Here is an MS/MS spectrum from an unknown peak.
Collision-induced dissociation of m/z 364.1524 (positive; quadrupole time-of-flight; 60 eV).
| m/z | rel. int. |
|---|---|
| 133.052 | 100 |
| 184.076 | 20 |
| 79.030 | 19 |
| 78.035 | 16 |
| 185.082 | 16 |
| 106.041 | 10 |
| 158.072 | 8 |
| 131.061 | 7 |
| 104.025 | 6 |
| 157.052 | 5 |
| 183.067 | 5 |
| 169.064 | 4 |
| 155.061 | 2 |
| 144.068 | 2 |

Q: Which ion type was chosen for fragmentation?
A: [M+H]+
Q: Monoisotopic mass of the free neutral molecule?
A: 363.1444
Q: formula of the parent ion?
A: C18H18N7O2+
Q: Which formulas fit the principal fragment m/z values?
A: 185.082 C10H9N4+; 158.072 C9H8N3+; 133.052 C6H5N4+; 131.061 C8H7N2+; 106.041 C5H4N3+; 104.025 C5H2N3+; 79.030 C4H3N2+; 78.035 C5H4N+
Q: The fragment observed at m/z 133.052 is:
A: C6H5N4+
Q: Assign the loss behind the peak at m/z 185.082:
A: C8H9N3O2
Q: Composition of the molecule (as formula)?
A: C18H17N7O2
Q: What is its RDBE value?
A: 14
Q: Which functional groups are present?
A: methoxy, aniline nitrogen, nitrile, pyridine, piperidine
Q: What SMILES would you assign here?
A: COC1(c2nc(-c3ccccn3)no2)CCN(c2nccnc2C#N)CC1
Q: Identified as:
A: 3-{4-methoxy-4-[3-(pyridin-2-yl)-1,2,4-oxadiazol-5-yl]piperidin-1-yl}pyrazine-2-carbonitrile
